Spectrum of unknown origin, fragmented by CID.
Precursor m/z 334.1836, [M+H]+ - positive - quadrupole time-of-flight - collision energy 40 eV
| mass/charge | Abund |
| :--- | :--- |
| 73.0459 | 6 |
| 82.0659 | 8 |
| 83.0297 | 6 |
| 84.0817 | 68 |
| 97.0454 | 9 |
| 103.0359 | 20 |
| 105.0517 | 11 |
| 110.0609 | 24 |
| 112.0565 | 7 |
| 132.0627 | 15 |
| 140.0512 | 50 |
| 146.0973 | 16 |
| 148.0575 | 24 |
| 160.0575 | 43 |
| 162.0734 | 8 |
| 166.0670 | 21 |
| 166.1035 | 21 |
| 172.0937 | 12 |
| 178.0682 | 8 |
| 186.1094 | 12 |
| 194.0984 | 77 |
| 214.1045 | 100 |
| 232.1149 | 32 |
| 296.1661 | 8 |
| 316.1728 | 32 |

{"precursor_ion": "C16H26F2NO4+", "diagnostic_ions": "84.0817 = tetrahydropyridinium (piperidine type)", "formula": "C16H25F2NO4", "rdbe": "4", "smiles": "O=C(N1CCC(OCC2CCOC2)CC1)C(F)(F)C1(O)CCC1"}
